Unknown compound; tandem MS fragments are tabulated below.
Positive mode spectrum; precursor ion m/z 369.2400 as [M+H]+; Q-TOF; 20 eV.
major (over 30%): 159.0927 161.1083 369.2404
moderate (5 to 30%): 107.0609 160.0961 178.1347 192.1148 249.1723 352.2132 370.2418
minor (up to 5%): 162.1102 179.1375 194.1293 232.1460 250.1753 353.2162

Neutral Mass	368.2325
Precursor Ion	C20H29N6O+
Fragments	352.2132 C20H26N5O+, 249.1723 C13H21N4O+, 178.1347 C10H16N3+, 161.1083 C10H13N2+, 159.0927 C10H11N2+
Neutral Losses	H3N (ammonia) to 352.2132
Formula	C20H28N6O
Rdbe	10
Groups	lactam, secondary amine, pyridine, piperidine, pyrazole
Smiles	CCn1cc(C2NC(=O)CCC2NC2CCN(c3ccccn3)CC2)cn1
Name	(5R,6S)-6-(1-ethyl-1H-pyrazol-4-yl)-5-{[1-(pyridin-2-yl)piperidin-4-yl]amino}piperidin-2-one
